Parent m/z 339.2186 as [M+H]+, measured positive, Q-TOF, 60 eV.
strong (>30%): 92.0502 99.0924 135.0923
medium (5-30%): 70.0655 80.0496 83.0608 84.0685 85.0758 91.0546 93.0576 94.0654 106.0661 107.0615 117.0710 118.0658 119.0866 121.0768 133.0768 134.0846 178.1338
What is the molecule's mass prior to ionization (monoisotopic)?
338.2107
Parent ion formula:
C20H27N4O+
Top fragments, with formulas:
135.0923 C8H11N2+, 99.0924 C5H11N2+, 92.0502 C6H6N+, 84.0685 C4H8N2+, 70.0655 C4H8N+
m/z 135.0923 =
C8H11N2+
The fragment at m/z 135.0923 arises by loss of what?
C12H16N2O
Anyone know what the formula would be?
C20H26N4O
Ring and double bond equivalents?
10
Detected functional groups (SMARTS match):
tertiary amine, urea, benzene ring, pyridine, piperazine
Q: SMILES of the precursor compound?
Cc1cccc(CCNC(=O)N2CCN(Cc3ccccn3)CC2)c1
